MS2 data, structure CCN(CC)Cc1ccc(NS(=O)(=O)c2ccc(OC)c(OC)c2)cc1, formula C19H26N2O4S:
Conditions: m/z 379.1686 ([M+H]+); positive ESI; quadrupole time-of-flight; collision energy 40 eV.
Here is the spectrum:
BIG PEAKS (>30%): m/z 137.0603 [C8H9O2+]
MID-SIZE PEAKS (5-30%): m/z 122.0369 [C7H6O2+]; 153.0552; 201.0221 [C8H9O4S+]
SMALL PEAKS (<5%): m/z 74.0966 [C4H12N+]; 77.0385 [C6H5+]; 79.0541 [C6H7+]; 94.0414 [C6H6O+]; 109.0654 [C7H9O+]; 306.0785 [C15H16NO4S+]
